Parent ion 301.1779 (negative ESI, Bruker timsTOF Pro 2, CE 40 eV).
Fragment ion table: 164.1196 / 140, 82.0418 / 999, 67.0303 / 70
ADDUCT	[M-H]-
FORMULA	C15H22N6O
RDBE	8
SMILES	O=C(NCCn1ccnc1)Nc1ccnn1C1CCCCC1
